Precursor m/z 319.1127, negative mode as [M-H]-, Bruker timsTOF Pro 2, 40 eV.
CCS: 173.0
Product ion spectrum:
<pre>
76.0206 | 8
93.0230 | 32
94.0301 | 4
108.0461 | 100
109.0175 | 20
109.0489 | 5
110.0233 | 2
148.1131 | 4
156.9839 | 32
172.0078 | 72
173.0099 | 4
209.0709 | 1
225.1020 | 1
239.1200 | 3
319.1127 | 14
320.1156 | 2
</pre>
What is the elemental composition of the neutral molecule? C16H20N2O3S
Predicted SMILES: COc1ccc(S(=O)(=O)Nc2c(C)cccc2C(C)C)cn1
Which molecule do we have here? 6-methoxy-N-[2-methyl-6-(propan-2-yl)phenyl]pyridine-3-sulfonamide
